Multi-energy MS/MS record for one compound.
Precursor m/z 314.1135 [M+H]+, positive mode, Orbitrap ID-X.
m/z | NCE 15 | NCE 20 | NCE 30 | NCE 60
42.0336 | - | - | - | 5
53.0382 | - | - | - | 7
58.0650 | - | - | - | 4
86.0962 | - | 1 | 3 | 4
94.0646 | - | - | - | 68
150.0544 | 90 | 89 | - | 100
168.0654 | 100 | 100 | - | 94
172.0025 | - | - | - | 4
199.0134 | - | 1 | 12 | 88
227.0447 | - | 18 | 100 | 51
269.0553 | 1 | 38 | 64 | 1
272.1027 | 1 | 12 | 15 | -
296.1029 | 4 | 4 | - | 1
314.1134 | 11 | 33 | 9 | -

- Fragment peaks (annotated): 272.1027 C14H14N3O3+; 269.0553 C14H9N2O4+; 150.0544 C8H8NO2+; 94.0646 C6H8N+
- What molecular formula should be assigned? C16H15N3O4
- Translate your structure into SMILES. Cc1cc(C)c(C(=O)Nc2ccc3c(c2)NC(=O)CO3)c(=O)[nH]1
